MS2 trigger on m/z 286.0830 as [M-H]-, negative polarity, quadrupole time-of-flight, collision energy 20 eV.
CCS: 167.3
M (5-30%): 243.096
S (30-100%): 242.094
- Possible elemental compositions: C14H13N3O4 (-1.1 ppm), C14H19ClFNS (-2.8 ppm), C8H22N3O2PS2 (+4.1 ppm), C7H18FN5O2S2 (+5.9 ppm); 35 CHNOPSFCl formulas within 10 ppm
- Formula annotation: C14H13N3O4
- 2D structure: O=C(O)C1CCCN1C(=O)c1cnc2ccccn2c1=O
